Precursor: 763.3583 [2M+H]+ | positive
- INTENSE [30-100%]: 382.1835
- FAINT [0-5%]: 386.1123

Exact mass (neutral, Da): 381.1752. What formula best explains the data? C20H25F2NO4. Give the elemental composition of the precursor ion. C40H51F4N2O8+. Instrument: Bruker timsTOF Pro 2. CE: 20 eV. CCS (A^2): 283.8.
